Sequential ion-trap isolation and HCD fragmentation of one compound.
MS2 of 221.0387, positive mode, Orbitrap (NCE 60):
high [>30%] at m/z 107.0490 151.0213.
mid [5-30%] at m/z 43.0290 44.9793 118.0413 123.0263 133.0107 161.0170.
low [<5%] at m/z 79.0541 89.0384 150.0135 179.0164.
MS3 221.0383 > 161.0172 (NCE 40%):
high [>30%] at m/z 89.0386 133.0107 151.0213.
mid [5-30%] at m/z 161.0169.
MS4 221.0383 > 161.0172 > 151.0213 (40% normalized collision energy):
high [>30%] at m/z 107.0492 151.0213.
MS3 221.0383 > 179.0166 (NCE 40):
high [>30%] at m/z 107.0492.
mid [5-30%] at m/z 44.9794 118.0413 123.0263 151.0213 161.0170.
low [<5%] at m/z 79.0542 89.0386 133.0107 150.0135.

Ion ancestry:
C10H9N2O2S+ -(C2H4O2)-> C8H5N2S+
C10H9N2O2S+ -(CH2N2)-> C9H7O2S+
Q: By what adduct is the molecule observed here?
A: [M+H]+
Q: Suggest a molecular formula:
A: C10H8N2O2S
Q: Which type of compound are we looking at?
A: 1-hydroxy-2-unsubstituted benzenoids
Q: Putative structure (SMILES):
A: NC1=NC(=O)C(=Cc2ccc(O)cc2)S1
Q: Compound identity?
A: Z-5-(4-Hydroxybenzylidene)-2-imino-1,3-thiazolidin-4-one
